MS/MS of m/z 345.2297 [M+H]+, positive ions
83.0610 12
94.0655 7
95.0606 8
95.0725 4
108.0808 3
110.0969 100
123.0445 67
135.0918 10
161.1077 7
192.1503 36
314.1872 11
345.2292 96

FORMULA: C19H28N4O2
FRAGMENTS: 314.1872 C18H24N3O2+, 192.1503 C11H18N3+, 123.0445 C7H7O2+, 110.0969 C7H12N+, 83.0610 C4H7N2+
NEUTRAL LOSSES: CH5N (methylamine) to 314.1872
SMILES: Cc1coc(C)c1C(=O)N(C)CC1CCCN(C)C1c1cncn1C
NAME: N,2,4-trimethyl-N-{[(2R,3S)-1-methyl-2-(1-methyl-1H-imidazol-5-yl)piperidin-3-yl]methyl}furan-3-carboxamide
INSTRUMENT: Bruker timsTOF Pro 2
COLLISION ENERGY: 20/40/60 eV combined
CCS: 266.3
